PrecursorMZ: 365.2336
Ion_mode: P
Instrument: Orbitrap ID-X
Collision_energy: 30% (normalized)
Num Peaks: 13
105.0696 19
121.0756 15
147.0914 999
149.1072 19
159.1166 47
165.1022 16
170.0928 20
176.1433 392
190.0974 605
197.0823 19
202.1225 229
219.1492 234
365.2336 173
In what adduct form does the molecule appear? [M+H]+. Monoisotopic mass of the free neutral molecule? 364.2263. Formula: C22H28N4O. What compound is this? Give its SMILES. Cc1ccc(CC2CCCN2C(=O)NC2CCCc3nc(C)ncc32)cc1.
